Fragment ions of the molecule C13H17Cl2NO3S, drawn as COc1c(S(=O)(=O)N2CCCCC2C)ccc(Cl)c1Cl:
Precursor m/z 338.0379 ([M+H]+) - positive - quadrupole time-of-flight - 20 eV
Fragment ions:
high (>30%): m/z 83.086 [C6H11+] 238.934 [C7H5Cl2O3S+] 255.960 [C7H8Cl2NO3S+] 267.960 [C8H8Cl2NO3S+] 338.038 [C13H18Cl2NO3S+]
mid (5-30%): m/z 84.083 [C5H10N+] 98.097 [C6H12N+]
low (<5%): m/z 190.967
